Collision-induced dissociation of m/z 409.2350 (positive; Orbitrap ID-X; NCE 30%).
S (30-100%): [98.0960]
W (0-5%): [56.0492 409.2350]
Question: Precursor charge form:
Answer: [M+H]+
Question: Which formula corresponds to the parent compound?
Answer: C22H28N6O2
Question: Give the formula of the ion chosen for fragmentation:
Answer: C22H29N6O2+
Question: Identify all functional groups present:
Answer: amide, tertiary amine, benzene ring, piperidine, pyrrolidine, imidazole
Question: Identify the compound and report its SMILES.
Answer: CC(=O)N1CCC(c2nc(-c3ccc4c(c3)ncn4CCN3CCCC3)no2)CC1
Question: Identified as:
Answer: 1-[4-(3-{1-[2-(PYRROLIDIN-1-YL)ETHYL]-1H-1,3-BENZODIAZOL-5-YL}-1,2,4-OXADIAZOL-5-YL)PIPERIDIN-1-YL]ETHAN-1-ONE
